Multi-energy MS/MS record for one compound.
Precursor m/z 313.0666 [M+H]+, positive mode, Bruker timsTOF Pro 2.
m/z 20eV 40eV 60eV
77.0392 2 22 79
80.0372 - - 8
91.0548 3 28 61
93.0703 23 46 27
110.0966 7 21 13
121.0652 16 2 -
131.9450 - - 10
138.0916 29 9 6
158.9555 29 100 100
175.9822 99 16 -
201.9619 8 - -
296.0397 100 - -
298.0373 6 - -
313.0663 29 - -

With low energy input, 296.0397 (C12H15BrN3O+) is the prominent product ion; with high energy input, 158.9555 (C4H4BrN2+) is.
fragments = 296.0397 C12H15BrN3O+; 175.9822 C4H7BrN3+; 158.9555 C4H4BrN2+; 138.0916 C8H12NO+; 121.0652 C8H9O+; 110.0966 C7H12N+; 93.0703 C7H9+; 91.0548 C7H7+
formula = C12H17BrN4O
name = 6-amino-N-[(4-bromo-1H-pyrazol-5-yl)methyl]bicyclo[3.2.0]heptane-3-carboxamide
smiles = NC1CC2CC(C(=O)NCc3[nH]ncc3Br)CC12
